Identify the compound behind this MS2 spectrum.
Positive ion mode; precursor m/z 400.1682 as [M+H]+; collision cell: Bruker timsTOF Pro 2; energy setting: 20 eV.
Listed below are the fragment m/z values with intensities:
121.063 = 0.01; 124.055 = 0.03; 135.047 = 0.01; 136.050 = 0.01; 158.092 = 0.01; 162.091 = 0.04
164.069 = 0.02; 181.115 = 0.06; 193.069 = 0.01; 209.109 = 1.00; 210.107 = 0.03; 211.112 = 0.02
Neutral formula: C21H22FN3O4. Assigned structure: COc1cccc(C(=O)NCC(=O)N(C)C2CCN(c3ccccc3F)C2=O)c1.
